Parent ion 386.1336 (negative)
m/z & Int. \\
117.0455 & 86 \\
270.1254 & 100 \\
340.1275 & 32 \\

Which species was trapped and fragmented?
[M+HCOO]-
Formulas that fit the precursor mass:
C17H22F2NO2P (-0.7 ppm), C16H18F3N3O2 (+0.8 ppm), C12H28N3O2PS2 (-1.9 ppm), C13H22ClF6N (+2.6 ppm); 57 CHNOPSFCl formulas within 10 ppm
Which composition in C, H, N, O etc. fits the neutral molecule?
C16H18F3N3O2
Annotate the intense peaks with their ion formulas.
340.1275 C16H17F3N3O2-, 270.1254 C15H16N3O2-, 117.0455 C7H5N2-
Proposed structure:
CC(C(=O)N1CCCC(O)(C(F)(F)F)C1)n1cnc2ccccc21
Which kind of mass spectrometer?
Bruker timsTOF Pro 2
Collision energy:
stepped 20/40/60 eV
Collision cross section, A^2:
179.8
